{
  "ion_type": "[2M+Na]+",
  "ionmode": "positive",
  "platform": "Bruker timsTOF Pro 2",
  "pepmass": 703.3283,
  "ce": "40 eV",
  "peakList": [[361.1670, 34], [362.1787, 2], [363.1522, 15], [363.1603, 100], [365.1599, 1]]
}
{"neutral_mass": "340.1699", "formula": "C19H21FN4O"}
